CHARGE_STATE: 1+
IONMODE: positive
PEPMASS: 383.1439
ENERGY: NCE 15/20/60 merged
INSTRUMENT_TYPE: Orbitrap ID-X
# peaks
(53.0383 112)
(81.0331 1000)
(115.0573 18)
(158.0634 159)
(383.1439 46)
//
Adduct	[M+H]+
Precursor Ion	C21H23N2O3S+
Formula	C21H22N2O3S
Smiles	O=C(c1cc(-c2ccccc2)on1)N1CCC(CSCc2ccco2)CC1
